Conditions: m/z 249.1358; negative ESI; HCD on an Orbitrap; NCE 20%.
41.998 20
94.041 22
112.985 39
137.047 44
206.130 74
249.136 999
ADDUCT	[M-H]-
NEUTRAL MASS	250.1430
CANDIDATE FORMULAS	C12H18N4O2 (+0.4 ppm), C12H26OS2 (+2.3 ppm), C7H19ClN8 (+3.8 ppm), C9H19FN4O3 (-4.2 ppm)
FORMULA	C12H18N4O2
FRAGMENTS	206.130 C11H16N3O-; 137.047 C5H5N4O-
RDBE	6
SMILES	N(c1ccc(C(N)=O)nn1)C(C)C1CCOCC1
